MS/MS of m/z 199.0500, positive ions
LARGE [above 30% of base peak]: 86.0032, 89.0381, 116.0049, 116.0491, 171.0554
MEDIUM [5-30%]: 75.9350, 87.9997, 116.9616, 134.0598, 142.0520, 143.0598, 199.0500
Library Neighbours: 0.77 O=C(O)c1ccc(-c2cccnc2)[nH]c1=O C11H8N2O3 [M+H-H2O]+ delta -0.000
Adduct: [M+H-H2O]+
Neutral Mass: 216.0535
Candidate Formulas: C9H10F2N2S (+0.1 ppm), C11H8N2O3 (-0.9 ppm), C8H12ClF3O (+1.9 ppm), C7H12F3O2P (+2.7 ppm), C6H9ClN6O (+3.0 ppm)
Formula: C11H8N2O3
Fragments: 171.0554 C10H7N2O+, 143.0598 C9H7N2+, 142.0520 C9H6N2+
Smiles: O=C(O)c1ccc(-c2ccccn2)[nH]c1=O
Instrument: Orbitrap ID-X
Collision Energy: stepped or merged NCE 20/30/60
